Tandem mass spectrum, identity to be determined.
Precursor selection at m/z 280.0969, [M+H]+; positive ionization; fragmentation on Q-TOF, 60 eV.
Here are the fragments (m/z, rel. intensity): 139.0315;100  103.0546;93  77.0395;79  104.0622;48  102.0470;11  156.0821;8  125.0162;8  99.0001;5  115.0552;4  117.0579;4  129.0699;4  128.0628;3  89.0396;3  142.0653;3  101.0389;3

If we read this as [M+H]+, the neutral should be 280.0969 - 1.0073 = 279.0896 Da.
Only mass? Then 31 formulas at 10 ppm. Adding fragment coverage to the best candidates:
C7H11F2N7O3 +1.7 ppm, 100%
C12H14ClN5O +3.4 ppm, 100%
C11H14N5O2P +4.0 ppm, 100%
C10H10FN7O2 +5.8 ppm, 100%
C7H14FN7O2S -6.3 ppm, 100%
No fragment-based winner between C12H14ClN5O and C7H11F2N7O3; C12H14ClN5O is assigned (+3.4 ppm, RDBE 8).
Going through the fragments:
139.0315 C8H8Cl+, loss of C4H7N5O
125.0162 C7H6Cl+, loss of C5H9N5O; chlorobenzyl
104.0622 C8H8+, loss of C4H7ClN5O
103.0546 C8H7+, loss of C4H8ClN5O
102.0470 C8H6+, loss of C4H9ClN5O
89.0396 C7H5+, loss of C5H10ClN5O
77.0395 C6H5+, loss of C6H10ClN5O; phenyl
Product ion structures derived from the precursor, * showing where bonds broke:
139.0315 *Cc1ccc(Cl)cc1C
125.0162 *c1ccc(Cl)cc1C
104.0622 *Cc1ccc(*)cc1C
103.0546 *Cc1ccc(*)cc1C
Candidate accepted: Cc1cc(Cl)ccc1Cn1cc(CNC(N)=O)nn1, C12H14ClN5O.
